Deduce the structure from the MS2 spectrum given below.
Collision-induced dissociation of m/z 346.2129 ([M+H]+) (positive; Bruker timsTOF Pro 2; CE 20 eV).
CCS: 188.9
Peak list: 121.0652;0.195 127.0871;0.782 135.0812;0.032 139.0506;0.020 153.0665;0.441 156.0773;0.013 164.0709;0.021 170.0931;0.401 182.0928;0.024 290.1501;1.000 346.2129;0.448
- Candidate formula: C19H27N3O3
- Structure, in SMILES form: COc1c(C(=O)NCc2ccc(C)cc2OC(C)(C)C)c(C)nn1C
